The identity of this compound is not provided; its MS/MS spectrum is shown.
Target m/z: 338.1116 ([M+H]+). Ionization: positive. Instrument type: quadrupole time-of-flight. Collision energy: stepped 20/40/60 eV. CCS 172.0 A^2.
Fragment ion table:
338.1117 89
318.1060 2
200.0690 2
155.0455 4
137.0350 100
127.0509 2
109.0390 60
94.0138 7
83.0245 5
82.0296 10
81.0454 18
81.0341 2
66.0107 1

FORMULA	C16H14F3N3O2
SMILES	COc1ccc(C(=O)N2CCCc3c2cccc3C(F)(F)F)nn1
NAME	1-(6-methoxypyridazine-3-carbonyl)-5-(trifluoromethyl)-1,2,3,4-tetrahydroquinoline
